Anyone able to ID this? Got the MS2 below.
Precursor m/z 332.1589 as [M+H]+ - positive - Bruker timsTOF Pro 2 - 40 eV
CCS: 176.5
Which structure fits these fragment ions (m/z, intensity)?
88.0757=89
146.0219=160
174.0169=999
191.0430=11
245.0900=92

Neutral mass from [M+H]+: 332.1589 - 1.0073 = 331.1516 Da.
Against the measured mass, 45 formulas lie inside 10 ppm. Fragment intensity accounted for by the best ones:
C15H20F3N3O2 +2.6 ppm, 100%
C13H17N9O2 +3.3 ppm, 100%
C17H21N3O4 -4.8 ppm, 100%
Fragments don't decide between C15H20F3N3O2 and C13H17N9O2 here. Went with C15H20F3N3O2 (+2.6 ppm, RDBE 6).
Identify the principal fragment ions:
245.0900 C11H12F3N2O+, loss of morpholine (C4H9NO)
174.0169 C7H3F3NO+, loss of C8H18N2O
146.0219 C6H3F3N+, loss of C9H18N2O2
88.0757 C4H10NO+, loss of C11H11F3N2O
Fragments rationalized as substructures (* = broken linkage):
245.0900 *C(C)(C)CNC(=O)c1ccc(C(F)(F)F)nc1
174.0169 *C(=O)c1ccc(C(F)(F)F)nc1
146.0219 *c1ccc(C(F)(F)F)nc1
88.0757 *N1CCOCC1
The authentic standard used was N-[2-methyl-2-(morpholin-4-yl)propyl]-6-(trifluoromethyl)pyridine-3-carboxamide, C15H20F3N3O2, SMILES c1cc(C(F)(F)F)ncc1C(=O)NCC(C)(C)N1CCOCC1.
